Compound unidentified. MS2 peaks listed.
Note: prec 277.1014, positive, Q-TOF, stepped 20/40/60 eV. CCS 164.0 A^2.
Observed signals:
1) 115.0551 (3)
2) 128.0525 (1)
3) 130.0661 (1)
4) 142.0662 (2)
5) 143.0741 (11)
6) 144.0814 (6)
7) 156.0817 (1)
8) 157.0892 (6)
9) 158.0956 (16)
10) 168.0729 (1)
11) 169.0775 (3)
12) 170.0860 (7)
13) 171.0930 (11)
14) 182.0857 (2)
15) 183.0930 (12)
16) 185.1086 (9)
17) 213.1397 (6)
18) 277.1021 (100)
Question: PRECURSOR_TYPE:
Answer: [M+H]+
Question: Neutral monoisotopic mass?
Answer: 276.0932
Question: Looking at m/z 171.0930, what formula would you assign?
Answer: C11H11N2+
Question: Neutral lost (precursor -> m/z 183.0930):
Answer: C2H6O2S
Question: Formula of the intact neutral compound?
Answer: C14H16N2O2S
Question: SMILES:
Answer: Cc1cc(N2CCS(=O)(=O)CC2)c2ccccc2n1
Question: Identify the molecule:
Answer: 4-(2-methylquinolin-4-yl)-1lambda6-thiomorpholine-1,1-dione
